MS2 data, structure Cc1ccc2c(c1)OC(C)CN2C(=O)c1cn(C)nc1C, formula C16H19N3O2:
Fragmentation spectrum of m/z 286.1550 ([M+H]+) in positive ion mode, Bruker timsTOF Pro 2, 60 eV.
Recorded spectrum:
123.0557/100(C6H7N2O+) 134.0604/37(C8H8NO+) 82.0291/32(C4H4NO+) 146.0611/23(C9H8NO+) 147.0681/23(C9H9NO+) 107.0495/17(C7H7O+) 77.0392/15(C6H5+) 118.0652/15(C8H8N+)
Ion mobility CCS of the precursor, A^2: 169.8
